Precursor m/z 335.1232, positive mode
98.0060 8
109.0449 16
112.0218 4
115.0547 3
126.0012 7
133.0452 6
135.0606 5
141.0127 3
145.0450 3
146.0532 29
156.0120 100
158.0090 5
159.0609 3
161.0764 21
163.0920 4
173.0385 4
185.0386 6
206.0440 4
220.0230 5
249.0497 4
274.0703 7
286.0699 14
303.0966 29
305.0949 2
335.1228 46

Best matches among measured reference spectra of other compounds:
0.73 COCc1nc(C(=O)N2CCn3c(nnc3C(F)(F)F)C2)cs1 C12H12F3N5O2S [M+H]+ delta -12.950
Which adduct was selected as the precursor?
[M+H]+
Molecular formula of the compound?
C17H19FN2O2S
What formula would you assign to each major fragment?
303.0966 C16H16FN2OS+, 161.0764 C11H10F+, 156.0120 C6H6NO2S+, 146.0532 C10H7F+, 109.0449 C7H6F+
Anything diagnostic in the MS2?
109.0449 = fluorobenzyl
Common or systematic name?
2-(4-fluorophenyl)-1-[2-(methoxymethyl)-1,3-thiazole-4-carbonyl]piperidine
Which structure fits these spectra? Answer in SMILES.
COCc1nc(C(=O)N2CCCCC2c2ccc(F)cc2)cs1
Instrument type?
Bruker timsTOF Pro 2
Collision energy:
20/40/60 eV combined
Collision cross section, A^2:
174.5
